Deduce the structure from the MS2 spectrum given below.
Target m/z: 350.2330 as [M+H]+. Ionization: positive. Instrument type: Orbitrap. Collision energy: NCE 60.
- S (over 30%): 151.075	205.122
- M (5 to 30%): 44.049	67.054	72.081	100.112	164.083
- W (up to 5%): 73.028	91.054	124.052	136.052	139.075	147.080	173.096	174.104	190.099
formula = C20H31NO4
smiles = CCN(CC)CCOC(=O)C1(c2ccc(OC)c(OC)c2)CCCC1
name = 2-(diethylamino)ethyl 1-(3,4-dimethoxyphenyl)cyclopentanecarboxylate
